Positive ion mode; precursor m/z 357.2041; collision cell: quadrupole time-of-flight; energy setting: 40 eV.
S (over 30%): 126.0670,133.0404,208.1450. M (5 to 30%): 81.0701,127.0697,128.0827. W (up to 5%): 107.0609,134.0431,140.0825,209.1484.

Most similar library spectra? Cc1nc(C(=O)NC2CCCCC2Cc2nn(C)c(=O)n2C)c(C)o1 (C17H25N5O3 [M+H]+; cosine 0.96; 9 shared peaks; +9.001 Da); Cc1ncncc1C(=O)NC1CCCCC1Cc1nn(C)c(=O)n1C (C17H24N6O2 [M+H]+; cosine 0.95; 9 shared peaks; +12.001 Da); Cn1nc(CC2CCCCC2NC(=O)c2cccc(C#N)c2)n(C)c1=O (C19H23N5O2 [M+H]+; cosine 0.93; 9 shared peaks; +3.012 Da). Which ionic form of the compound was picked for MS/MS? [M+H]+. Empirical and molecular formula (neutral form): C18H24N6O2. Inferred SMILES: Cn1nc(CC2CCCCC2NC(=O)c2ccc(C#N)n2C)n(C)c1=O.
